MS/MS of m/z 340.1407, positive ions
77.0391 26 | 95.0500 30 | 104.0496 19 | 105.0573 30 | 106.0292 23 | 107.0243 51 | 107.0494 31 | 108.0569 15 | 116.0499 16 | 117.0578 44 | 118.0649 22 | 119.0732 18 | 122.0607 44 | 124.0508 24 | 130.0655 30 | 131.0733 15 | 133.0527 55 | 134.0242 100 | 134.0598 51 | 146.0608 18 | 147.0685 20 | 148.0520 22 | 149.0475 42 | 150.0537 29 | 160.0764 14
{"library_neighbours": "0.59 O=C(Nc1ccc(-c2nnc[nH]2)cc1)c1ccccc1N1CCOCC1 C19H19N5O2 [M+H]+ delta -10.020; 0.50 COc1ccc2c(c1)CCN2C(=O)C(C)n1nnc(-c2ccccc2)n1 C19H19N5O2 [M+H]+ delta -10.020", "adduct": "[M+H]+", "formula": "C17H17N5O3", "fragments": "149.0475 C6H5N4O+, 134.0598 C8H8NO+, 134.0242 C7H4NO2+, 133.0527 C6H5N4+, 122.0607 C7H8NO+, 117.0578 C8H7N+, 107.0494 C7H7O+, 105.0573 C7H7N+", "smiles": "COc1ccc(N2CC(Nc3ncnc4onc(C)c34)CC2=O)cc1", "name": "1-(4-methoxyphenyl)-4-({3-methyl-[1,2]oxazolo[5,4-d]pyrimidin-4-yl}amino)pyrrolidin-2-one", "instrument": "Bruker timsTOF Pro 2", "collision_energy": "60 eV", "ccs": "187.8"}
